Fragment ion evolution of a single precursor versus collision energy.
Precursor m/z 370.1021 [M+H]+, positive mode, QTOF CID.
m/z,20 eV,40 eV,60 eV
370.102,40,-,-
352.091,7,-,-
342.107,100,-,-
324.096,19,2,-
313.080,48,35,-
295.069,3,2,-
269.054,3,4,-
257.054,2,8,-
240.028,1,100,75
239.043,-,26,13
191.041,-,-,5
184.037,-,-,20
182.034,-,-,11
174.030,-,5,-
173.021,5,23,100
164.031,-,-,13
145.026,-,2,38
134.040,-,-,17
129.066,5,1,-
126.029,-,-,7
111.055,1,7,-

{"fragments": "342.107 C15H15F3N3O3+, 324.096 C15H13F3N3O2+, 313.080 C14H12F3N2O3+, 240.028 C11H5F3NO2+, 239.043 C11H6F3N2O+, 184.037 C9H5F3N+, 164.031 C9H4F2N+, 145.026 C7H4F3+", "formula": "C16H14F3N3O4", "smiles": "O=C1CN(C(=O)c2cc(-c3ccccc3C(F)(F)F)on2)CC(CO)N1"}
